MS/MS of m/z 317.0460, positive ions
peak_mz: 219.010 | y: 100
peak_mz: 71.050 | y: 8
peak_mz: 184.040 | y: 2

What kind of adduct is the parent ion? [M+H]+
Anyone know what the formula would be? C13H14Cl2N2O3
Annotated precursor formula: C13H15Cl2N2O3+
SMILES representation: O=C(C)Nc1cc(Cl)c(NC(=O)C2CCCO2)c(Cl)c1
Which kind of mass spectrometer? Bruker timsTOF Pro 2
Which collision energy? 20 eV
Collision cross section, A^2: 169.0
